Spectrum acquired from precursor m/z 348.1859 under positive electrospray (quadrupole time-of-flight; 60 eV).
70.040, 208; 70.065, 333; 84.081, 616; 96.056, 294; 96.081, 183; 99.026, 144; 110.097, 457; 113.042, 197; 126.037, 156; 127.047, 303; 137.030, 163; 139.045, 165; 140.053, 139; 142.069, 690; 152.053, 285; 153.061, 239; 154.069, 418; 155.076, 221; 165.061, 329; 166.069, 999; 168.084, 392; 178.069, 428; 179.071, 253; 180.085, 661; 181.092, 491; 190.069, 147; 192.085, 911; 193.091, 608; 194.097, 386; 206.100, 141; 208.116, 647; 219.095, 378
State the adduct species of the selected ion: [M+H]+
Candidate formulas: C17H31ClNO2P (+1.5 ppm), C17H25N5OS (+1.8 ppm), C16H27ClFN3O2 (+3.0 ppm), C10H26FN5O7 (-8.6 ppm); 35 CHNOPSFCl formulas within 10 ppm
Which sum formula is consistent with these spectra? C17H25N5OS
Fragmentation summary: 208.116 C12H18NS+, 193.091 C11H15NS+, 192.085 C11H14NS+, 181.092 C10H15NS+, 180.085 C10H14NS+, 166.069 C9H12NS+, 142.069 C7H12NS+, 84.081 C5H10N+
What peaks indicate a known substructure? 84.081 = tetrahydropyridinium (piperidine type)
What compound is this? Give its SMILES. CC(C(=O)N1CCCCC1c1nc(C(C)(C)C)cs1)n1cncn1
